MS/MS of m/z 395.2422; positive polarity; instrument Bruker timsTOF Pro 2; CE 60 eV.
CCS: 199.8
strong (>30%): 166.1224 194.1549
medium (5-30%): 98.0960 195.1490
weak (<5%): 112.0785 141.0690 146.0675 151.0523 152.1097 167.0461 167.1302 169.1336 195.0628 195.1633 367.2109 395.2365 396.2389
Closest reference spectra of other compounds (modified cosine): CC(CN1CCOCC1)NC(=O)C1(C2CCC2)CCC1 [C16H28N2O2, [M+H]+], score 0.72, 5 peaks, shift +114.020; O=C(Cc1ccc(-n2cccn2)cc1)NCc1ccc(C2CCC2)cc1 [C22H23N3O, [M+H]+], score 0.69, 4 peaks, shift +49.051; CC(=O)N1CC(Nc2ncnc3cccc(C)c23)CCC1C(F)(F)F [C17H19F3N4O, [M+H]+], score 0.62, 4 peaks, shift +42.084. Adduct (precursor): [M+Na]+. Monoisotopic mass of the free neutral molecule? 372.2525. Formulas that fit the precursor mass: C21H32N4O2 (+1.2 ppm), C20H36O6 (+4.8 ppm), C15H34F2N4O4 (-4.9 ppm), C16H30F2N8 (-8.5 ppm), C18H33F5N2 (-9.2 ppm); 25 CHNOPSFCl formulas within 10 ppm. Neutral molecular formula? C21H32N4O2. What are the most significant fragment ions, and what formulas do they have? 194.1549 C12H20NO+, 166.1224 C10H16NO+, 98.0960 C6H12N+. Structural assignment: O=C(CC1CCC1)Nc1cnn(CC2CCCCN2C(=O)CC2CCC2)c1.
